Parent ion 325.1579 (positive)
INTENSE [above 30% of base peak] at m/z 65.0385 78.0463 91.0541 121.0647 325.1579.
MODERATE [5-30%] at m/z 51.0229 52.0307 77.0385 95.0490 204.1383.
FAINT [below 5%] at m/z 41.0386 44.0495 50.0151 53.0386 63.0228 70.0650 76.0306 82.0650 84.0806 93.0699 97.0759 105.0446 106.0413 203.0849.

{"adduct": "[M+H]+", "formula": "C16H24N2O3S", "groups": "methoxy, tertiary amine, sulfonamide, benzene ring, piperidine", "smiles": "COc1cccc(CN2CCCC(NS(=O)(=O)C3CC3)C2)c1", "instrument": "Orbitrap ID-X, MSn scans merged into one pseudo-MS2", "collision_energy": "stepped or merged NCE 20/30/40/45/60"}
